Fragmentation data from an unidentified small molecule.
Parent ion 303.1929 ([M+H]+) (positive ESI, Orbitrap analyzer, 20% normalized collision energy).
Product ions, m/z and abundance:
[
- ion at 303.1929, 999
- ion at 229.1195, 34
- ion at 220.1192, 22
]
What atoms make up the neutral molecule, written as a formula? C15H22N6O. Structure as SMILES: CC(C)CNC(=O)c1nc(N2CCCC2)c2cnn(C)c2n1.
